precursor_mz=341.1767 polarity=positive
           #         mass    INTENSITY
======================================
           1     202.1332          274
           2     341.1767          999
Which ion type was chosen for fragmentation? [M+H]+. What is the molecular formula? C19H21FN4O. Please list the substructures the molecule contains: amide; benzene ring; pyridine; imidazole; aryl fluoride. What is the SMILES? CC(C)Cn1c(CCNC(=O)c2ccccc2F)nc2cccnc21. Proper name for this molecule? 2-FLUORO-N-{2-[3-(2-METHYLPROPYL)-3H-IMIDAZO[4,5-B]PYRIDIN-2-YL]ETHYL}BENZAMIDE. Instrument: Orbitrap ID-X. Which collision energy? 20% (normalized).
